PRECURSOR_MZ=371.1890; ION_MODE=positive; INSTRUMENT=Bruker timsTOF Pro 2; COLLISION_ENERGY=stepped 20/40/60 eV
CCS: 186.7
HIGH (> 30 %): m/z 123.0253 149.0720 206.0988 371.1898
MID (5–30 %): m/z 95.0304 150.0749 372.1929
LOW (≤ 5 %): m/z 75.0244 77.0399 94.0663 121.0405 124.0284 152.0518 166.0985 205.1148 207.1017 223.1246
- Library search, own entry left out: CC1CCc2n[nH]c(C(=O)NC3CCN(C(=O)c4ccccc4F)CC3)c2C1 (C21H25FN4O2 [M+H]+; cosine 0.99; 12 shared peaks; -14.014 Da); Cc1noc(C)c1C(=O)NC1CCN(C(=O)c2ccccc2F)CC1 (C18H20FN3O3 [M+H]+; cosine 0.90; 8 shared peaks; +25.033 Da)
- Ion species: [M+H]+
- Formulas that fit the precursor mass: C10H24F2N10OS (-1.6 ppm), C20H23FN4O2 (+3.3 ppm), C15H30O10 (-5.9 ppm), C18H33Cl2FO2 (-6.6 ppm); 64 CHNOPSFCl formulas within 10 ppm
- Assigned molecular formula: C20H23FN4O2
- Which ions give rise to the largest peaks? 206.0988 C12H13FNO+; 123.0253 C7H4FO+; 95.0304 C6H4F+
- Key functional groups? amide; benzene ring; piperidine; pyrazole; aryl fluoride
- Best-matching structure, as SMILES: O=C(NC1CCN(C(=O)c2ccccc2F)CC1)c1[nH]nc2c1CCCC2
